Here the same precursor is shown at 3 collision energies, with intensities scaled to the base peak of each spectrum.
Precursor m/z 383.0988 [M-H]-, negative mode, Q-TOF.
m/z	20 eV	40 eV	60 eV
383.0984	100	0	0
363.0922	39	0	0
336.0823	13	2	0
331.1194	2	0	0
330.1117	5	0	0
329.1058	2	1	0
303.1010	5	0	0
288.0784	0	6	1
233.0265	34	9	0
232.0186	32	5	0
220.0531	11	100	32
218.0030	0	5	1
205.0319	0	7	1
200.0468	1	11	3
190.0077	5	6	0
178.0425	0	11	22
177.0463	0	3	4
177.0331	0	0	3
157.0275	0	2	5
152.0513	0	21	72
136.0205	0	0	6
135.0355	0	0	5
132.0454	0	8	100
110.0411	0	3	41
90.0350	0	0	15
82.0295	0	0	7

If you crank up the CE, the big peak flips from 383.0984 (C19H16FN4O2S-) to 132.0454 (C8H6NO-).
Fragments: 363.0922 C19H15N4O2S-, 336.0823 C18H14N3O2S-, 152.0513 C8H7FNO-, 132.0454 C8H6NO-, 110.0411 C6H5FN-, 90.0350 C6H4N-
Formula: C19H17FN4O2S
Smiles: CC(=O)Nc1ccc(F)c(C(=O)Nc2nnc(-c3ccc(C)cc3C)s2)c1
